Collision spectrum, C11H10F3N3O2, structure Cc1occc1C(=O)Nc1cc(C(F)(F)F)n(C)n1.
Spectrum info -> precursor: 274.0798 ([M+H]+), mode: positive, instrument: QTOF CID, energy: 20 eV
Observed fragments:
<pre>
192.039; 100 "C6H5F3N3O+"
274.081; 76 "C11H11F3N3O2+"
83.050; 61 "C5H7O+"
256.071; 24 "C11H9F3N3O+"
172.033; 5
109.029; 3 "C6H5O2+"
</pre>
